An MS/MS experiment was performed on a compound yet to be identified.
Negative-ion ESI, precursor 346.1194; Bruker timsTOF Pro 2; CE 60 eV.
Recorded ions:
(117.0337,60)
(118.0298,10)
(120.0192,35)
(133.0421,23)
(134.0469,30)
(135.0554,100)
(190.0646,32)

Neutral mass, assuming [M-H]-: 346.1194 + 1.0073 = 347.1267 Da.
10 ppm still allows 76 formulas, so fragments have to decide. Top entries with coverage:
C10H15F2N9O3 +0.2 ppm, 100%
C20H17N3O3 -0.9 ppm, 100%
C12H21N5O5S +1.0 ppm, 100%
Tied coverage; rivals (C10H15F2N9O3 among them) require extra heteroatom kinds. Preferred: C20H17N3O3, -0.9 ppm, RDBE 14.
Main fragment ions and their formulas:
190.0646 C14H8N-, loss of C6H8N2O3
118.0298 C7H4NO-, loss of C13H12N2O2
117.0337 C8H5O-, loss of C12H11N3O2
Bond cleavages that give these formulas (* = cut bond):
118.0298 *C(=O)Nc1cccc(*)c1
117.0337 *c1coc2ccccc12
Confirmed: O=C(Nc1cccc(OCCn2ccnc2)c1)c1coc2ccccc12 (C20H17N3O3).
